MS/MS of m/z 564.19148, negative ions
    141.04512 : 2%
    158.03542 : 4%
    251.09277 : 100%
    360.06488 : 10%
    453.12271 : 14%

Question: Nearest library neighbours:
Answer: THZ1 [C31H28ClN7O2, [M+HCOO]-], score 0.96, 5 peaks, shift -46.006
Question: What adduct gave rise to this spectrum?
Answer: [M-H]-
Question: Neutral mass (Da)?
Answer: 565.1993
Question: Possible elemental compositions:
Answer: C31H28ClN7O2 (-1.0 ppm), C21H33F6N5O2S2 (+1.4 ppm), C20H33ClFN9O5S (-1.8 ppm), C17H32F4N9O4PS (+2.8 ppm), C21H38Cl2FN3O9 (+3.3 ppm); 259 CHNOPSFCl formulas within 5 ppm
Question: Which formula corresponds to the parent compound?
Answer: C31H28ClN7O2
Question: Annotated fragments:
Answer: 453.12271 C25H18ClN6O-, 360.06488 C19H11ClN5O-
Question: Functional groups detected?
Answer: amide; tertiary amine; aniline nitrogen; benzene ring; indole; pyrimidine; aryl chloride
Question: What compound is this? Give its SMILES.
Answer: CN(C)CC=CC(=O)Nc1cccc(C(=O)Nc2cccc(Nc3ncc(Cl)c(-c4c[nH]c5ccccc45)n3)c2)c1
Question: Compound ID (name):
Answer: THZ2
Question: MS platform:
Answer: Orbitrap ID-X
Question: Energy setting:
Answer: NCE 60
